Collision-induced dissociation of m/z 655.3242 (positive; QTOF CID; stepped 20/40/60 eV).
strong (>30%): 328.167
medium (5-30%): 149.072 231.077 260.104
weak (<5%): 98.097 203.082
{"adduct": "[2M+H]+", "formula": "C18H21N3O3", "fragments": "328.167 C18H22N3O3+, 260.104 C13H14N3O3+, 149.072 C8H9N2O+", "groups": "amide, lactam, benzene ring", "smiles": "c12ccccc1oc(N(C)C(=O)C1CC(=O)N(C3CCCC3)C1)n2"}
